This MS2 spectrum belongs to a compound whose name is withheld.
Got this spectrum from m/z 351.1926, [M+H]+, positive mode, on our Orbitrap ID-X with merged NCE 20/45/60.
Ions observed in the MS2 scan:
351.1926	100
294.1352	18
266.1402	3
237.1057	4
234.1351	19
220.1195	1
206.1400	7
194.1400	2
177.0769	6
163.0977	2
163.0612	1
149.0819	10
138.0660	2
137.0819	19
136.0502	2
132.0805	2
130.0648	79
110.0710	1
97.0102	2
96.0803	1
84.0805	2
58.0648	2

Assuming [M+H]+, subtracting the adduct gives 351.1926 - 1.0073 = 350.1853 Da for the neutral.
Note: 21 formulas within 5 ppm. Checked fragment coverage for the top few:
C19H22N6O -0.5 ppm, 97%
C19H30N2S2 +0.8 ppm, 72%
C11H24ClFN10 -1.4 ppm, 40%
C18H26N2O5 +3.3 ppm, 58%
C16H23FN6O2 -3.8 ppm, 86%
Result: C19H22N6O explains the most MS/MS signal at -0.5 ppm, RDBE 12.
With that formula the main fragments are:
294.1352 C16H16N5O+, loss of C3H7N
234.1351 C11H16N5O+, loss of C8H7N
149.0819 C7H9N4+, loss of C12H14N2O
137.0819 C6H9N4+, loss of C13H14N2O
130.0648 C9H8N+, loss of C10H15N5O
Parts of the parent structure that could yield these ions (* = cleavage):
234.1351 *CC(=O)Nc1cc(N2CCN(C)CC2)ncn1
130.0648 *Cn1ccc2ccccc21
Record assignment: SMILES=c1c(NC(=O)Cn2ccc3ccccc32)ncnc1N1CCN(C)CC1; formula=C19H22N6O
